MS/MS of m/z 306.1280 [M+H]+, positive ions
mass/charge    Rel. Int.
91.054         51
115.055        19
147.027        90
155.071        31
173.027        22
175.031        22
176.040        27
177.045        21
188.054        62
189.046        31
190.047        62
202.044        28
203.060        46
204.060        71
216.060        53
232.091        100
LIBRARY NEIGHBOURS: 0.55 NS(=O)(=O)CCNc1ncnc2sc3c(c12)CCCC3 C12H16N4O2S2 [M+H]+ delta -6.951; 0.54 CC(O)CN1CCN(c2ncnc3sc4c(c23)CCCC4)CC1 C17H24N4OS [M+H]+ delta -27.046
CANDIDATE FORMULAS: C15H16F5N (+1.4 ppm), C13H13F2N7 (+2.2 ppm), C13H24NO3PS (-2.4 ppm), C15H19N3O2S (+3.0 ppm); 41 CHNOPSFCl formulas within 10 ppm
FORMULA: C15H19N3O2S
FRAGMENTS: 232.091 C12H14N3S+; 216.060 C11H10N3S+; 204.060 C10H10N3S+; 202.044 C10H8N3S+; 188.054 C11H10NS+
SMILES: COC(=O)CCNc1ncnc2sc3c(c12)CCCCC3
INSTRUMENT: Bruker timsTOF Pro 2
COLLISION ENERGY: 60 eV
CCS: 169.4
